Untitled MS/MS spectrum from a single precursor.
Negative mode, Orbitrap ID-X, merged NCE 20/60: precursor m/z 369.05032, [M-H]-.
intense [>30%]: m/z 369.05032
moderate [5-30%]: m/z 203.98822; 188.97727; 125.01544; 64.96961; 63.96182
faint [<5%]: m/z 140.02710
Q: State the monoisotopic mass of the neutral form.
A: 370.0576
Q: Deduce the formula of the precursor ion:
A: C16H18ClN2O2S2-
Q: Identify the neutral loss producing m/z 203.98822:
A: C9H11NS
Q: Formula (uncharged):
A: C16H19ClN2O2S2
Q: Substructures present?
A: tertiary amine; sulfonamide; benzene ring; pyrrolidine; thiophene; aryl chloride
Q: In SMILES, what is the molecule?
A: Cc1ccc(Cl)cc1S(=O)(=O)NC1CCN(Cc2ccsc2)C1
